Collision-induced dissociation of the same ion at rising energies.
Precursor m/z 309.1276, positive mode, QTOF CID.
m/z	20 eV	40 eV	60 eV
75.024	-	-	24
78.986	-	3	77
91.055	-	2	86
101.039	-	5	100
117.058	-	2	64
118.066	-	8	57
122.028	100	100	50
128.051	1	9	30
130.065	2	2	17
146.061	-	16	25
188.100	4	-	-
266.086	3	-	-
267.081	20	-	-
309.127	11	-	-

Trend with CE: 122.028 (C3H8NO2S+) dominant early, 101.039 (C8H5+) dominant late.
Adduct: [M+H]+
Fragments: 267.081 C12H15N2O3S+; 146.061 C9H8NO+; 130.065 C9H8N+; 128.051 C9H6N+; 122.028 C3H8NO2S+; 118.066 C8H8N+; 117.058 C8H7N+; 101.039 C8H5+
Formula: C15H20N2O3S
Smiles: C(#C)c1cccc(N(C(=O)CN(C)S(C)(=O)=O)C(C)C)c1
Name: N-(3-ethynylphenyl)-2-(N-methylmethanesulfonamido)-N-(propan-2-yl)acetamide
